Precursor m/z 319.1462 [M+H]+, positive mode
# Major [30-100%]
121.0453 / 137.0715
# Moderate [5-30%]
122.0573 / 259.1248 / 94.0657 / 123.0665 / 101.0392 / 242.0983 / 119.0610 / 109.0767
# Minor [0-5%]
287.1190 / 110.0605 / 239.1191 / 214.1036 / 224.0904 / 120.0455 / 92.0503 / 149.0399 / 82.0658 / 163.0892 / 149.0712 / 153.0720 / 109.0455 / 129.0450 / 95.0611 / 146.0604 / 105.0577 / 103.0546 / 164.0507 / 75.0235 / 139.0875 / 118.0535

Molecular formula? C17H19FN2O3. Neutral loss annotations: CH4O (methanol) to 287.1190. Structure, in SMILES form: COC(C)(C(=O)NCc1cc(C)[nH]c(=O)c1)c1ccccc1F. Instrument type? Bruker timsTOF Pro 2. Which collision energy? 40 eV. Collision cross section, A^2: 174.0.
